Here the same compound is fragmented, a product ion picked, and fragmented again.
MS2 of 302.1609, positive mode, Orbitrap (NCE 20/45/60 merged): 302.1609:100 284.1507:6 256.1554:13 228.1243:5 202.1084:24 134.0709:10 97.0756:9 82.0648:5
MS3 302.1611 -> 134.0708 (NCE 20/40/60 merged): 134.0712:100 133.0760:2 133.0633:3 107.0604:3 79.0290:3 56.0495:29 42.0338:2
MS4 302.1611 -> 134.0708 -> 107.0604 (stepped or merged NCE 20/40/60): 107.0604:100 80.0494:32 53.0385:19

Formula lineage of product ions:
C15H20N5O2+ -(C8H12N2O2)-> C7H8N3+ -(CHN)-> C6H7N2+
- In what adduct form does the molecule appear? [M+H]+
- Formula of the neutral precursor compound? C15H19N5O2
- Compound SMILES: Cc1cc(C)n(-c2ccc(N3CCCC(C(=O)O)C3)nn2)n1
